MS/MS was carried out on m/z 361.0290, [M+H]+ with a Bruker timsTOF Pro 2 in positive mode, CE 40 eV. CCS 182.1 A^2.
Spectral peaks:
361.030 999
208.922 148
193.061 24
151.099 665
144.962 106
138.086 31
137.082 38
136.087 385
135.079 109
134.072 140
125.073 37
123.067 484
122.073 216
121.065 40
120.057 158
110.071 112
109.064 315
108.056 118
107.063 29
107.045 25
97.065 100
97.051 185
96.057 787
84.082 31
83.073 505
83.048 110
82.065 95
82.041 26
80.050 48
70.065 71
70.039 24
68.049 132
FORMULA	C13H14Cl2N4O2S
SMILES	S(=O)(=O)(c1cc(Cl)cc(Cl)c1)N1CCCC(c2nnc[nH]2)C1
